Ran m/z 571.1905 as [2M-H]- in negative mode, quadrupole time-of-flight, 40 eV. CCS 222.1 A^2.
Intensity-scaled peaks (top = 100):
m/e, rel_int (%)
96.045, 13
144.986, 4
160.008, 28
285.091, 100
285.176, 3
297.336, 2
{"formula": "C12H18N2O4S", "fragments": "285.091 C12H17N2O4S-; 160.008 C5H6NO3S-; 96.045 C5H6NO-", "smiles": "CNS(=O)(=O)c1ccc(C(=O)NCC2(C)CCC2)o1"}
